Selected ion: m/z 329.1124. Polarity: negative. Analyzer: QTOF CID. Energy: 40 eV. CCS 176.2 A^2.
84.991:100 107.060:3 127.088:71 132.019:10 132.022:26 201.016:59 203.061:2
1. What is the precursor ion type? [M-H]-
2. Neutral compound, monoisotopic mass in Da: 330.1191
3. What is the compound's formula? C15H17F3N2O3
4. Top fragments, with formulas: 132.022 C8H4O2-, 132.019 C6H3F3-, 127.088 C6H11N2O-, 84.991 CF3O-
5. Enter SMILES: CN(CC(=O)NC1CC1)C(=O)Cc1ccc(OC(F)(F)F)cc1
